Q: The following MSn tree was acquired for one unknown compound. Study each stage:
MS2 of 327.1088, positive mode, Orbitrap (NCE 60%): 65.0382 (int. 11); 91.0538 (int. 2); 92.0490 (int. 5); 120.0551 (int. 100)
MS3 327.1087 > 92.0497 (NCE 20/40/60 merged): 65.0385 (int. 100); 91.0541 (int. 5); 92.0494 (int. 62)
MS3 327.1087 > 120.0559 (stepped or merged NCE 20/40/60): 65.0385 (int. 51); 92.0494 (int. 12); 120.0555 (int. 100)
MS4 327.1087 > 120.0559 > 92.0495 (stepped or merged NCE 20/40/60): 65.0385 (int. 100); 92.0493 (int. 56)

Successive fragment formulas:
C16H15N4O4+ -(C10H9NO4)-> C6H6N3+ -(N2)-> C6H6N+
Question: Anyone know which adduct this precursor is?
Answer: [M+H]+
Question: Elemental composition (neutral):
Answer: C16H14N4O4
Question: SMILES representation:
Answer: O=C(NC(C(=O)O)n1nnc2ccccc21)OCc1ccccc1
